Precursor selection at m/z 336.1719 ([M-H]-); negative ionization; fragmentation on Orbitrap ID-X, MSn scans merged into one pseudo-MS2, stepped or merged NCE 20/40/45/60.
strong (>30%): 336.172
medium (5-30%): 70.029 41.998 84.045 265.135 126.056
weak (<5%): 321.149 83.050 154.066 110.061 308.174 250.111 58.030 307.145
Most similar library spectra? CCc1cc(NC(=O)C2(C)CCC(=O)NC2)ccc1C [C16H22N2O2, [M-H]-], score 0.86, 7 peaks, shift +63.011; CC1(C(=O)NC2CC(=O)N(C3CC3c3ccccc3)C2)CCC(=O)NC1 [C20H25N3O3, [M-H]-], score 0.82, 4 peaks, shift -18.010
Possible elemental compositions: C20H23N3O2 (+0.4 ppm), C12H24F5N3O2 (+0.9 ppm), C10H21F2N9O2 (+1.6 ppm), C15H24ClN7 (+3.0 ppm); 16 CHNOPSFCl formulas within 5 ppm
Give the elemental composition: C20H23N3O2
Annotation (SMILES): CC(NC(=O)C1(C)CCC(=O)NC1)c1ccc(-c2cccnc2)cc1
Which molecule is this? 3-methyl-6-oxo-N-{1-[4-(pyridin-3-yl)phenyl]ethyl}piperidine-3-carboxamide
